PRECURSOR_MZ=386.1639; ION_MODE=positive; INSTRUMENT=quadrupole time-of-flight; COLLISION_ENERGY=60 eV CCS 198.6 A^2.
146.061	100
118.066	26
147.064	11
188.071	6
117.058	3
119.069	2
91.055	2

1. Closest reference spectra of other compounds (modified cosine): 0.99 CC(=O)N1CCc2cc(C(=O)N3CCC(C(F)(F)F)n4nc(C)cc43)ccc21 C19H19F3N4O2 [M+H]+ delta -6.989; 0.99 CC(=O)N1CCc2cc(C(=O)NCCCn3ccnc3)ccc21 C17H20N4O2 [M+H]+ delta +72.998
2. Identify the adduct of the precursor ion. [M+H]+
3. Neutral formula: C21H24ClN3O2
4. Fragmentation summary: 188.071 C11H10NO2+; 146.061 C9H8NO+; 118.066 C8H8N+; 117.058 C8H7N+
5. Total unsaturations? 11
6. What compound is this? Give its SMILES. CC(=O)N1CCc2cc(C(=O)NCC(c3ccccc3Cl)N(C)C)ccc21
